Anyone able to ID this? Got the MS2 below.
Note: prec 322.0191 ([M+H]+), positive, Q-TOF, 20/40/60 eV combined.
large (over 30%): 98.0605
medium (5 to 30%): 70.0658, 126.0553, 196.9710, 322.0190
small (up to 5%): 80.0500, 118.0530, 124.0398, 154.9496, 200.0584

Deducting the [M+H]+ adduct from the precursor gives 322.0191 - 1.0073 = 321.0118 Da.
The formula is C13H12BrN3O2 (+1.7 ppm, RDBE 9).
Fragment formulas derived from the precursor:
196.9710 C7H6BrN2+, loss of C6H7NO2
98.0605 C5H8NO+, loss of C8H5BrN2O
70.0658 C4H8N+, loss of C9H5BrN2O2; pyrrolinium (proline/pyrrolidine immonium)
Identity: 4-[3-(2-bromophenyl)-1,2,4-oxadiazol-5-yl]-1-methylpyrrolidin-2-one, C13H12BrN3O2, structure CN1CC(c2nc(-c3ccccc3Br)no2)CC1=O.
Record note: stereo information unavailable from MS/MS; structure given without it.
